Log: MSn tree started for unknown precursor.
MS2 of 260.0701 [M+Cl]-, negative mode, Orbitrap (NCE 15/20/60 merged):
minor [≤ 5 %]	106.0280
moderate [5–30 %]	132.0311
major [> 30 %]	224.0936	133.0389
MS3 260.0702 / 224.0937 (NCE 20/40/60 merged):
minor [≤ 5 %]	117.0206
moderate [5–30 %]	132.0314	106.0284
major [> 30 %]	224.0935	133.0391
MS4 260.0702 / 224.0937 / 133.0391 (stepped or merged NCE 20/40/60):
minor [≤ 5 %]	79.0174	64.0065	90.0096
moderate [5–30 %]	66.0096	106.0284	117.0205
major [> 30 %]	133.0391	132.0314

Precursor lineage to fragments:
C12H11ClN5-, minus ClH gives C12H10N5-, minus C7H7 gives C5H3N5-
Which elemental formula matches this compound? C12H11N5. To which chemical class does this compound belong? Organoheterocyclic compounds > Imidazopyrimidines > Purines and purine derivatives. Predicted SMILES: c1ccc(CNc2ncnc3nc[nH]c23)cc1. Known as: 6-Benzylaminopurine.
